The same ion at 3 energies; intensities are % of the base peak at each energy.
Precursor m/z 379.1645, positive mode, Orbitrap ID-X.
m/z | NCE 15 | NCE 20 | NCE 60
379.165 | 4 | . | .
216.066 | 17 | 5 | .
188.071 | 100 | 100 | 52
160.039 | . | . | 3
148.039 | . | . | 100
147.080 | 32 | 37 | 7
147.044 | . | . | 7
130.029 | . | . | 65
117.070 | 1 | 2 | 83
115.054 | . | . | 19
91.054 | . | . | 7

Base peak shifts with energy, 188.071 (C11H10NO2+) first, then 148.039 (C8H6NO2+) at the top of the ramp.
Adduct: [M+H]+
Q: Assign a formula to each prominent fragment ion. 216.066 C12H10NO3+, 188.071 C11H10NO2+, 148.039 C8H6NO2+, 147.080 C10H11O+, 130.029 C8H4NO+, 117.070 C9H9+, 115.054 C9H7+
Which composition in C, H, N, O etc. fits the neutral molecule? C22H22N2O4
Elucidated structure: CC(C)(C(=O)NCc1cccc2c1CCOC2)N1C(=O)c2ccccc2C1=O
